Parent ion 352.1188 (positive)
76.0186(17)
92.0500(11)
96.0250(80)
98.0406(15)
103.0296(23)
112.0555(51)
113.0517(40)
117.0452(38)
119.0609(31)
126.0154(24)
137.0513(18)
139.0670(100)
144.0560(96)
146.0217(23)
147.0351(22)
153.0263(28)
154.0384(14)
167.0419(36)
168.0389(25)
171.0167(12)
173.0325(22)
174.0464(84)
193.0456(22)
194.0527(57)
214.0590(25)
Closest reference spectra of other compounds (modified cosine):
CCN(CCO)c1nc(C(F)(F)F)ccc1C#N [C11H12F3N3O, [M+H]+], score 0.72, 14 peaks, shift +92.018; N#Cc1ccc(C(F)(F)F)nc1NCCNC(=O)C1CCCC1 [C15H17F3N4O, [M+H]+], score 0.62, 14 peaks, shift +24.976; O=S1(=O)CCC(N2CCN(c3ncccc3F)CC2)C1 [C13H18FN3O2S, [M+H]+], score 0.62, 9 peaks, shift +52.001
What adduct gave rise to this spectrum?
[M+H]+
Which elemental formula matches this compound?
C16H13F4N5
Translate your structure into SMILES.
N#Cc1ccc(C(F)(F)F)nc1N1CCN(c2ncccc2F)CC1
MS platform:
Bruker timsTOF Pro 2
CE:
60 eV
CCS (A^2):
173.8
